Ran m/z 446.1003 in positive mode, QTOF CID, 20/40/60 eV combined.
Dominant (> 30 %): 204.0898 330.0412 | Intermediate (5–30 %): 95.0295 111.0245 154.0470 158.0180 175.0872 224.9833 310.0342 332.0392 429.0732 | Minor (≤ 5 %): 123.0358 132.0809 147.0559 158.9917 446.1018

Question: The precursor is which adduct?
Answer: [M+NH4]+
Question: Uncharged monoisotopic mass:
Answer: 428.0654
Question: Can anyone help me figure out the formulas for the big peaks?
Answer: 429.0732 C18H16F3N2O5S+; 330.0412 C14H11F3NO3S+; 310.0342 C14H10F2NO3S+; 224.9833 C7H4F3O3S+
Question: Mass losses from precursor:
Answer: H3N (ammonia from the adduct) to 429.0732
Question: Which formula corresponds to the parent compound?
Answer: C18H15F3N2O5S
Question: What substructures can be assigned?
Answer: imide; aniline nitrogen; sulfonamide; benzene ring; trifluoromethyl
Question: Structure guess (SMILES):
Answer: O=C1CCC(=O)N1Cc1ccc(NS(=O)(=O)c2ccccc2OC(F)(F)F)cc1
